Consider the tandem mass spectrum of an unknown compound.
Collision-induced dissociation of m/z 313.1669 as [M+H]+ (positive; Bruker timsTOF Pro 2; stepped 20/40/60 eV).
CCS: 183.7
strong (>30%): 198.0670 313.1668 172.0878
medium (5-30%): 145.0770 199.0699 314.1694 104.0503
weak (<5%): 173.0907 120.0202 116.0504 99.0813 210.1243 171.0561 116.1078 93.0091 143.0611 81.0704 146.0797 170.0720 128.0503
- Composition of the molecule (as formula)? C17H20N4O2
- Candidate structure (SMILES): C1CCOCCC1NC(=O)Nc1cnc(-c2ccccc2)nc1
- Library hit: 1-(oxepan-4-yl)-3-(2-phenylpyrimidin-5-yl)urea
